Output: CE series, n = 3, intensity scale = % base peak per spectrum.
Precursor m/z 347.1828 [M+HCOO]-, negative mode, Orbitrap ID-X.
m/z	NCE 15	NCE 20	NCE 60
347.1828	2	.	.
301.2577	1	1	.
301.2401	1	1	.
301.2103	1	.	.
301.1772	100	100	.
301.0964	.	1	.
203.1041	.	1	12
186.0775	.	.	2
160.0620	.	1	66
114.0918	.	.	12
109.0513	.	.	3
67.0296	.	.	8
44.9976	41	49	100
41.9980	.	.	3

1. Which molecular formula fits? C15H22N6O
2. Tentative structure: c1(-n2cccn2)ccc(NCCNC(=O)C(CC)CC)nn1
3. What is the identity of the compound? 2-ethyl-N-(2-{[6-(1H-pyrazol-1-yl)-3-pyridazinyl]amino}ethyl)butanamide
